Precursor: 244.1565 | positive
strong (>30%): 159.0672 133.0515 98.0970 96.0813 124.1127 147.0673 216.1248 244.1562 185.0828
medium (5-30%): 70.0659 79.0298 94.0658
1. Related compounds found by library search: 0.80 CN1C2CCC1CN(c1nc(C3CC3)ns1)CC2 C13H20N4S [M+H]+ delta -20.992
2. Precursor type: [M+H]+
3. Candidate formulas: C10H18FN5O (-1.3 ppm), C13H17N5 (+3.4 ppm), C12H22ClN3 (-4.1 ppm), C7H19F2N5O2 (-6.0 ppm), C12H21NO4 (+8.9 ppm)
4. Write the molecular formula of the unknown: C13H17N5
5. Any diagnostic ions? 70.0659 = pyrrolinium (proline/pyrrolidine immonium)
6. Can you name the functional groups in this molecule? tertiary amine; nitrile; pyrrolidine
7. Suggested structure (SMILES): CN1C2CCC1CN(c1nccnc1C#N)CC2
8. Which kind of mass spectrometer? Bruker timsTOF Pro 2
9. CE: 40 eV
